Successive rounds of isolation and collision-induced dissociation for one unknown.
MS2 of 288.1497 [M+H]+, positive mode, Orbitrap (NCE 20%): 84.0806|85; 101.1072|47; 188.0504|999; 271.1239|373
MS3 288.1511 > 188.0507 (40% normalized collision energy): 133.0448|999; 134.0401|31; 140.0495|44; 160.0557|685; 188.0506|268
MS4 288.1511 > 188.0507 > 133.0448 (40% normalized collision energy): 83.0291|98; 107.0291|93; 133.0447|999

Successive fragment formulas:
C16H19FN3O+ -(C5H12N2)-> C11H7FNO+ -(C2HNO)-> C9H6F+
Molecular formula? C16H18FN3O
Structure, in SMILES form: NC(CNC(=O)c1c[nH]cc1-c1ccc(F)cc1)C1CC1
